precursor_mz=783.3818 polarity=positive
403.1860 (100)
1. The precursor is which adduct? [2M+Na]+
2. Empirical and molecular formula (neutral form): C20H24N6O2
3. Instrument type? Bruker timsTOF Pro 2
4. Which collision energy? stepped 20/40/60 eV
5. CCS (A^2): 270.9
